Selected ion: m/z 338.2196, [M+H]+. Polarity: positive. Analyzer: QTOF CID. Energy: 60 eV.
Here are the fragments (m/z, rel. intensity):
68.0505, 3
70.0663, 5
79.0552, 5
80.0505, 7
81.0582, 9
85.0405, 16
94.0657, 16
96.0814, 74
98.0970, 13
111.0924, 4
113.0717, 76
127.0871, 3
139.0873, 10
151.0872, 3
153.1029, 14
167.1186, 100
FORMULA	C16H27N5O3
SMILES	CCN1CCN(C2CCN(Cc3nc(CCOC)no3)CC2)C1=O
